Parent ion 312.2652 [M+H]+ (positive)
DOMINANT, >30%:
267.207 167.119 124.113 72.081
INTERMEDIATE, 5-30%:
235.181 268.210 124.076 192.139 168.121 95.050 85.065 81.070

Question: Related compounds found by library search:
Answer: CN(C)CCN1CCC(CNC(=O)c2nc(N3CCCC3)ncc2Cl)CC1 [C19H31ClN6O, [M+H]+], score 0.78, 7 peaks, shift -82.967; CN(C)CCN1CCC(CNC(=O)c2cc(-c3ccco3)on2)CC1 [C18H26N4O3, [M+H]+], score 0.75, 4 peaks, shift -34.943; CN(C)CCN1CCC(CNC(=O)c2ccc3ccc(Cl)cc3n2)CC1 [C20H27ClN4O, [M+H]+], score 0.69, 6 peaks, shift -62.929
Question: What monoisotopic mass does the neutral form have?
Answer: 311.2573
Question: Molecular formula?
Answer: C17H33N3O2
Question: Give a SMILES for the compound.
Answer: C1(CC(=O)NCC2CCN(CCN(C)C)CC2)(OC)CCC1
Question: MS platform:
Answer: Bruker timsTOF Pro 2
Question: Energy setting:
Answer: 40 eV
Question: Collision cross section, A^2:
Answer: 177.2
